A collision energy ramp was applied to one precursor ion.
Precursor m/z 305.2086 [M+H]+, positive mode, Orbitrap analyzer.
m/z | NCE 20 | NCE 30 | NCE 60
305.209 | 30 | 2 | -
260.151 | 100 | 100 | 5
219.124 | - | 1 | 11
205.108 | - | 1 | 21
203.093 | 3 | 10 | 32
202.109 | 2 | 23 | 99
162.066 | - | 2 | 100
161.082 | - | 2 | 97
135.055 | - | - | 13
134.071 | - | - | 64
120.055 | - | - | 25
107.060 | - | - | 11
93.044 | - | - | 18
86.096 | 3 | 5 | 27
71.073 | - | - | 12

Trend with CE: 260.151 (C13H18N5O+) dominant early, 162.066 (C8H8N3O+) dominant late.
{"fragments": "260.151 C13H18N5O+, 205.108 C10H13N4O+, 203.093 C10H11N4O+, 202.109 C10H12N5+, 162.066 C8H8N3O+, 161.082 C8H9N4+, 134.071 C7H8N3+, 120.055 C6H6N3+", "formula": "C15H24N6O", "smiles": "Cc1nccn1-c1c(C(=O)NC(C)CN(C)C)c(C)nn1C", "name": "N-[(2S)-1-(dimethylamino)propan-2-yl]-1,3-dimethyl-5-(2-methyl-1H-imidazol-1-yl)-1H-pyrazole-4-carboxamide"}
